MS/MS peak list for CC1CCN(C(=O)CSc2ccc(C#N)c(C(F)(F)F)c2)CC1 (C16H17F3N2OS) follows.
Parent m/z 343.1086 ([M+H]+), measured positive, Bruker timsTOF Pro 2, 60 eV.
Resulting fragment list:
strong (>30%): 84.081 100.113 152.031
medium (5-30%): 68.050 70.065 98.097 126.092 146.007 196.003 216.009
weak (<5%): 67.054 71.073 81.070 82.065 98.059 112.075 112.112 140.108 188.998
CCS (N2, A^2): 175.5
